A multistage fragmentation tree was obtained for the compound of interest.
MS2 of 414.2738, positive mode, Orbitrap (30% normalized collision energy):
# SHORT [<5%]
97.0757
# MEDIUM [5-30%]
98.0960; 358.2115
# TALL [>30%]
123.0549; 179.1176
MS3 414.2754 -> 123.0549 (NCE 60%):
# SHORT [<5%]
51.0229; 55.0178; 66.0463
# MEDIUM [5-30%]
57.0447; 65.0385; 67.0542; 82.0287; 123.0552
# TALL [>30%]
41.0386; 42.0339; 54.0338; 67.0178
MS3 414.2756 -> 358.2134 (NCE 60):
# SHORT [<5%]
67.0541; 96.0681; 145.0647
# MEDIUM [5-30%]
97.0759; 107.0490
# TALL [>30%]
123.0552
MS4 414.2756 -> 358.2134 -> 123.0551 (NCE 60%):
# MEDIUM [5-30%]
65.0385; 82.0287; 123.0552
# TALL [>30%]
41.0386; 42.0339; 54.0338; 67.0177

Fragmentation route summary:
C24H36N3O3+ -(C18H29NO2)-> C6H7N2O+
C24H36N3O3+ -(C4H8)-> C20H28N3O3+ -(C14H21NO2)-> C6H7N2O+
PRECURSOR_TYPE: [M+H]+
State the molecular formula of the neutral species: C24H35N3O3
Tentative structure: CCOc1ccc(C2(CNC(=O)c3c(C)nn(C(C)(C)C)c3C)CCOCC2)cc1
